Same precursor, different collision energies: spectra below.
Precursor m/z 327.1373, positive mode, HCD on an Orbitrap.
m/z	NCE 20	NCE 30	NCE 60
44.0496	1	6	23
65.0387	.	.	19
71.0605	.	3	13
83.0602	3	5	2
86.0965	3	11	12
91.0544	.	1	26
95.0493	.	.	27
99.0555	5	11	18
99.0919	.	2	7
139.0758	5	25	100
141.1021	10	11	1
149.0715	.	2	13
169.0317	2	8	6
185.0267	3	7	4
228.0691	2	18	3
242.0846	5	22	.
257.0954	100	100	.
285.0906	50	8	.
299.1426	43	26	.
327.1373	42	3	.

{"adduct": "[M+H]+", "fragments": "299.1426 C14H23N2O3S+, 285.0906 C12H17N2O4S+, 257.0954 C11H17N2O3S+, 242.0846 C11H16NO3S+, 228.0691 C10H14NO3S+, 141.1021 C7H13N2O+, 99.0555 C4H7N2O+, 95.0493 C6H7O+", "formula": "C15H22N2O4S", "smiles": "C(C)Oc1cccc(S(=O)(=O)N2CCN(C(C)C)C(=O)C2)c1"}
